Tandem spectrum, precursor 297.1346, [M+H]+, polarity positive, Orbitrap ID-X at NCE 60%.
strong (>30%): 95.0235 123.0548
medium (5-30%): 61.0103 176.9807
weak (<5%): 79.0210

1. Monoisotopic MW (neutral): 296.1273
2. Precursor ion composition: C16H17N4O2+
3. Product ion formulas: 123.0548 C6H7N2O+; 95.0235 C4H3N2O+
4. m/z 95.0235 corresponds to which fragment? C4H3N2O+
5. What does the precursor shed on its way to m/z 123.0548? C10H10N2O
6. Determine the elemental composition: C16H16N4O2
7. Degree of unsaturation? 11
8. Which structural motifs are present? amide; benzene ring; pyrazole
9. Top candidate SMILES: CCn1cc(C(=O)Nc2cc(-c3ncco3)ccc2C)cn1
10. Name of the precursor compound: 1-ethyl-N-[2-methyl-5-(1,3-oxazol-2-yl)phenyl]-1H-pyrazole-4-carboxamide
